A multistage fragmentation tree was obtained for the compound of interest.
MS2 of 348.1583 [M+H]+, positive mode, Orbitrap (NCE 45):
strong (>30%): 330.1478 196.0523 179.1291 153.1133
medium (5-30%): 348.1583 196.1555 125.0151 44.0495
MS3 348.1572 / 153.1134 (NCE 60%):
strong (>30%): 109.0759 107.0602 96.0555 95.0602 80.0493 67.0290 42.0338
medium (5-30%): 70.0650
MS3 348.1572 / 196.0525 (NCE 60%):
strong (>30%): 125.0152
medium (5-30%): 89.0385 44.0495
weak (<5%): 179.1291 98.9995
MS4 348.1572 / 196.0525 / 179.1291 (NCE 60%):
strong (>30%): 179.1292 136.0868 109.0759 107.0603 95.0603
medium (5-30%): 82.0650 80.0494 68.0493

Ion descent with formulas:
C17H23ClN5O+, minus C10H10ClNO gives C7H13N4+
C17H23ClN5O+, minus C7H12N4 gives C10H11ClNO+
1. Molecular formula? C17H22ClN5O
2. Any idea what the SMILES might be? CN(C)c1cc(C)nc(NCCNC(=O)Cc2ccc(Cl)cc2)n1
